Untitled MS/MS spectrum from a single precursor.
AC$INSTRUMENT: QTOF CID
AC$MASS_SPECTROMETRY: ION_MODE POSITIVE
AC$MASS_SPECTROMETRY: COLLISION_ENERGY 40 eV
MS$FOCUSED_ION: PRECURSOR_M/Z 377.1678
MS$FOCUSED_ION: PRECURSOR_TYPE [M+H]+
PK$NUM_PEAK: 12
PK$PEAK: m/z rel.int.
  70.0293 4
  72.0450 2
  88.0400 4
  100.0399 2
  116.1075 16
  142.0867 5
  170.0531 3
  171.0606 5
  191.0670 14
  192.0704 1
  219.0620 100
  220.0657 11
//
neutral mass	376.1598
precursor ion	C20H23F2N2O3+
fragments	219.0620 C13H9F2O+, 191.0670 C12H9F2+, 171.0606 C12H8F+, 142.0867 C7H12NO2+, 116.1075 C6H14NO+
formula	C20H22F2N2O3
rdbe	10
groups	urea; benzene ring; morpholine; aryl fluoride
smiles	CCC1COCCN1C(=O)NCc1ccc(Oc2ccccc2F)c(F)c1
